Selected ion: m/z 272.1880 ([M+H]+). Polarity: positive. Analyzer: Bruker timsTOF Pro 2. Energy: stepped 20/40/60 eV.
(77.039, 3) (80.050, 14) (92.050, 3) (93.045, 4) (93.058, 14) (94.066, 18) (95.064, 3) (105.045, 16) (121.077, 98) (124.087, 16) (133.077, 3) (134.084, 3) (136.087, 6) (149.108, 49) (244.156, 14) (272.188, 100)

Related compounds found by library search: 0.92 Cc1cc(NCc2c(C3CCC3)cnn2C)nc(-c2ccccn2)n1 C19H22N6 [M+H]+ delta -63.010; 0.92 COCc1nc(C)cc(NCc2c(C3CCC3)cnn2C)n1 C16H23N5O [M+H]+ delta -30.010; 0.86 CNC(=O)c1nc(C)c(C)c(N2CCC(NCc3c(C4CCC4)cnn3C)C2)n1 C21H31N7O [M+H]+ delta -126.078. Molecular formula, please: C15H21N5. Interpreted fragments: 244.156 C13H18N5+, 149.108 C9H13N2+, 124.087 C6H10N3+, 121.077 C7H9N2+, 105.045 C6H5N2+. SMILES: Cc1cc(NCc2c(C3CCC3)cnn2C)nc(C)n1.
